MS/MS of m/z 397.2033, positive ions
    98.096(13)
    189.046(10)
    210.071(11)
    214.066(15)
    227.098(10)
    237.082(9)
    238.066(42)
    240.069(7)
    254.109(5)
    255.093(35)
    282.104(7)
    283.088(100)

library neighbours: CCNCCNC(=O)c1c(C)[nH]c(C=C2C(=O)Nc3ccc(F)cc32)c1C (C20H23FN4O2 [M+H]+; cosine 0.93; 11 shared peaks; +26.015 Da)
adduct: [M+H]+
formula: C22H25FN4O2
fragments: 283.088 C16H12FN2O2+, 255.093 C15H12FN2O+, 238.066 C15H9FNO+, 210.071 C14H9FN+, 98.096 C6H12N+
groups: amide; lactam; tertiary amine; benzene ring; pyrrolidine; aryl fluoride
name: Toceranib
smiles: C1CCN(CCNC(=O)c2c(C)[nH]c(C=C3C(=O)Nc4ccc(F)cc43)c2C)C1
instrument: Orbitrap ID-X
collision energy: NCE 60
